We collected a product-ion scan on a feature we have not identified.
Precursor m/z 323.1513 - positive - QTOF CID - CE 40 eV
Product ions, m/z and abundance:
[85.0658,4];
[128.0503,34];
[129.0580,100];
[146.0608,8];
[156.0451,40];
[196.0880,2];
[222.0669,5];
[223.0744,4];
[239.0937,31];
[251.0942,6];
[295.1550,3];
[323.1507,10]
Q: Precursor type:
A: [M+H]+
Q: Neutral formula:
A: C18H18N4O2
Q: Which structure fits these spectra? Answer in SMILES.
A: C1CCOC1Cn1cc(NC(=O)c2ccnc3ccccc23)cn1
Q: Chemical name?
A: N-{1-[(oxolan-2-yl)methyl]-1H-pyrazol-4-yl}quinoline-4-carboxamide
